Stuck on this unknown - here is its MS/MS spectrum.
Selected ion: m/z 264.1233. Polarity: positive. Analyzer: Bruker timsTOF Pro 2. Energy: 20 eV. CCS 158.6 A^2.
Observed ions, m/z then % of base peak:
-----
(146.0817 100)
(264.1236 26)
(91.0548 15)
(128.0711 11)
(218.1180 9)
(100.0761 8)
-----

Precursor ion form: [M+H]+. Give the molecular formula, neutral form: C14H17NO4. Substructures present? carboxylic acid; amide; alcohol; benzene ring; piperidine. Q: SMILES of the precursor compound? O=C(Cc1ccccc1)N1CCCC(O)(C(=O)O)C1.
